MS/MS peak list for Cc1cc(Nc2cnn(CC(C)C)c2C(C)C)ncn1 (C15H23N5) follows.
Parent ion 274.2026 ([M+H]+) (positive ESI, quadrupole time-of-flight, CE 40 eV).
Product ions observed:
94.053:16
110.072:16
122.072:27
132.056:17
149.083:18
174.103:23
176.094:100
188.094:18
188.119:22
202.110:17
203.118:11
216.125:10
218.141:53
232.157:85
274.203:20
